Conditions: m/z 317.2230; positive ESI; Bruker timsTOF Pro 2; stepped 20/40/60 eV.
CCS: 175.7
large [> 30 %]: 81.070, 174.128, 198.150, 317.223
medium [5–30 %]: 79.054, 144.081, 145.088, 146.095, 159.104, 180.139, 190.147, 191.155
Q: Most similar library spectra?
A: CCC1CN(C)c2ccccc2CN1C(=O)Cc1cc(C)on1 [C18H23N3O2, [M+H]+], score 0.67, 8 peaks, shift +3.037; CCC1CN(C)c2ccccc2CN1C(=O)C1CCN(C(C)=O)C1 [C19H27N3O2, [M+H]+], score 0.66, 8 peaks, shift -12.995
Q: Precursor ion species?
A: [M+H]+
Q: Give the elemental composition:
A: C19H28N2O2
Q: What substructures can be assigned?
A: amide; alcohol; aniline nitrogen; benzene ring
Q: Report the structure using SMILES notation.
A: CCC1CN(C)c2ccccc2CN1C(=O)C1CCC(O)CC1
